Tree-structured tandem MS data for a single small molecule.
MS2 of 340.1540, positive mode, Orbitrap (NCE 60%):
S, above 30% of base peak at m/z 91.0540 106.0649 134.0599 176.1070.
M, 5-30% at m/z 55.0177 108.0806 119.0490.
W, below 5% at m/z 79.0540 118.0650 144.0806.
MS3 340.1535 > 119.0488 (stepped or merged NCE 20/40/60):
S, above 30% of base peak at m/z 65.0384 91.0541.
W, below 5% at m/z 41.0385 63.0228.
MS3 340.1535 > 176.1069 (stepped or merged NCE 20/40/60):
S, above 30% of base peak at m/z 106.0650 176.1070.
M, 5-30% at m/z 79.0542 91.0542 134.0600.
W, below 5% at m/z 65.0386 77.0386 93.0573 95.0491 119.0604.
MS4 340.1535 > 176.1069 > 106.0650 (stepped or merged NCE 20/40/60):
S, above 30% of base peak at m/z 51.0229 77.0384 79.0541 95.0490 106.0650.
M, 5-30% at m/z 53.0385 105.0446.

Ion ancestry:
C20H22NO4+ -(C12H15NO3)-> C8H7O+
C20H22NO4+ -(C9H8O3)-> C11H14NO+ -(C4H6O)-> C7H8N+
1. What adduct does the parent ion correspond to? [M+H]+
2. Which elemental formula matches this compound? C20H21NO4
3. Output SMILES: Cc1ccc(NC(=O)CCCC(=O)OCC(=O)c2ccccc2)cc1
4. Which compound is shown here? 2-Oxo-2-phenylethyl 5-oxo-5-(4-toluidino)pentanoate
